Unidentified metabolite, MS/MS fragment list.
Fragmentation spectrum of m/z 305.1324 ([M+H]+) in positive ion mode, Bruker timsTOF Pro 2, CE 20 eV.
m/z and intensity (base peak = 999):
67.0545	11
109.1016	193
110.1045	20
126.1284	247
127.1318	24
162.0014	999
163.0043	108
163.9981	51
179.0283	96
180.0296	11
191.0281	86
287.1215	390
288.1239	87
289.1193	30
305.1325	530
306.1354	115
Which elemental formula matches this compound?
C16H20N2O2S
Proposed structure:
CCCC1(CO)CCCN1C(=O)c1ccc2ncsc2c1
